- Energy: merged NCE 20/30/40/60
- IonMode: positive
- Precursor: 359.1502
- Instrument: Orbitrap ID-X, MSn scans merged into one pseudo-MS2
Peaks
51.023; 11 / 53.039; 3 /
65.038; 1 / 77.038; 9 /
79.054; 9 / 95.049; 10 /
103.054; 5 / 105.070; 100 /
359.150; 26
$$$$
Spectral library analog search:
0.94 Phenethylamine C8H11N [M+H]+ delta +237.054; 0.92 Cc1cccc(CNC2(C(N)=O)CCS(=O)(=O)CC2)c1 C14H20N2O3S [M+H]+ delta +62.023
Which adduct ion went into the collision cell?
[M+H]+
Possible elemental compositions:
C21H18N4O2 (-0.1 ppm), C16H21F3N4S (-2.7 ppm), C17H27Cl2F3 (-3.5 ppm), C16H26F4S2 (+4.8 ppm); 40 CHNOPSFCl formulas within 5 ppm
What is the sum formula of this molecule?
C21H18N4O2
Precursor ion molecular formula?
C21H19N4O2+
Telltale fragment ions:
77.038 = phenyl
Functional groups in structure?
amide, benzene ring, pyrazole
Report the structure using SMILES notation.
Cc1ccccc1Cn1ccc(NC(=O)c2cc(-c3ccccc3)on2)n1
